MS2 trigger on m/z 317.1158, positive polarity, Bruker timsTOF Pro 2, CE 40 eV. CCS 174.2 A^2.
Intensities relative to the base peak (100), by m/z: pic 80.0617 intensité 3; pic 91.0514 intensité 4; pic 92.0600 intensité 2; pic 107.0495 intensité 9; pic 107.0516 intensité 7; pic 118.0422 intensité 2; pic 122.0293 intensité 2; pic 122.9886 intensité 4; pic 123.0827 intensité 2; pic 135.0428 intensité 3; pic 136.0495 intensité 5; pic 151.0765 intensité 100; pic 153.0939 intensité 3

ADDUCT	[M+H]+
FORMULA	C13H20N2O5S
SMILES	C(=O)(CN(C)S(C)(=O)=O)NCc1ccc(OC)c(OC)c1
